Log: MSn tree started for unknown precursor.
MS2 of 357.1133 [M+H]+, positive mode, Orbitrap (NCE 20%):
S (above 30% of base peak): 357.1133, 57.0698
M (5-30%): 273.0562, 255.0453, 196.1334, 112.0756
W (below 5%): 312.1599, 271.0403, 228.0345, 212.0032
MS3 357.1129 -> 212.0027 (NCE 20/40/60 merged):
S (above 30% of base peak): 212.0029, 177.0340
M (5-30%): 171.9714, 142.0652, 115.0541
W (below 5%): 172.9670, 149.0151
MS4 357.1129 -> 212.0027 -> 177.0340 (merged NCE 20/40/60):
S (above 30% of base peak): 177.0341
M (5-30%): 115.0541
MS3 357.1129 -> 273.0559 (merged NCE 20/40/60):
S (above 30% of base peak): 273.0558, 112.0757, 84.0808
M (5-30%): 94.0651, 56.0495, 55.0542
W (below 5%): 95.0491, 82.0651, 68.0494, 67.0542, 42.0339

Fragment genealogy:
C17H23Cl2N2O2+ -(C7H15NO2)-> C10H8Cl2N+ -(Cl)-> C10H8ClN+
C17H23Cl2N2O2+ -(C5H8O)-> C12H15Cl2N2O+
Molecular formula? C17H22Cl2N2O2
Compound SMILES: CC(C)(C)C(=O)N1CCC(C(=O)Nc2ccc(Cl)c(Cl)c2)CC1
